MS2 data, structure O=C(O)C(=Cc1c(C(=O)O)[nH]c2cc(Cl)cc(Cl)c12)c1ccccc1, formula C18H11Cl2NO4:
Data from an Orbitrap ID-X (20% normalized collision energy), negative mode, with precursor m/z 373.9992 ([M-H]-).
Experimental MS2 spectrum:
# m/e;int;label
330.0077;51;C17H10Cl2NO2-
327.9921;17;C17H8Cl2NO2-
286.0182;100;C16H10Cl2N-
